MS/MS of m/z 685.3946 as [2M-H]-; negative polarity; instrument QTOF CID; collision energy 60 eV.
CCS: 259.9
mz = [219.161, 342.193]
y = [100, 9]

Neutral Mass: 343.2008
Formula: C18H25N5O2
Precursor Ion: C36H49N10O4-
Smiles: N1(C(=O)Cc2cc(C)on2)CC(c2nc(C(C)C)n[nH]2)C(C2CC2)C1
